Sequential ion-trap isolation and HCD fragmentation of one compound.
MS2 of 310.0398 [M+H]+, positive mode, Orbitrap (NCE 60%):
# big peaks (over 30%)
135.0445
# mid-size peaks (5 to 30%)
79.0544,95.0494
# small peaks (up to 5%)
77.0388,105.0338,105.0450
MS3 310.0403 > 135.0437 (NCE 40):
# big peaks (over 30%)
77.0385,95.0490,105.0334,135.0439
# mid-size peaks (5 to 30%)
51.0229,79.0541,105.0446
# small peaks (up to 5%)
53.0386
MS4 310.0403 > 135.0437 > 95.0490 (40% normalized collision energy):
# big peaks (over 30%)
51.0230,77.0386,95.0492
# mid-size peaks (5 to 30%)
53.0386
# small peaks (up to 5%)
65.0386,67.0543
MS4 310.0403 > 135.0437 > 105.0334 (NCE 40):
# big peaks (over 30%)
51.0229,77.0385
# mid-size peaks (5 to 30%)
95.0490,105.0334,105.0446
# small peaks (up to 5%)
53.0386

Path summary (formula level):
C15H14Cl2NO2+ -(C7H7Cl2N)-> C8H7O2+ -(C2O)-> C6H7O+
C15H14Cl2NO2+ -(C7H7Cl2N)-> C8H7O2+ -(CH2O)-> C7H5O+
- Chemical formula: C15H13Cl2NO2
- SMILES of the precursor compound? C(NCc1ccc2c(c1)OCO2)c1cccc(Cl)c1Cl
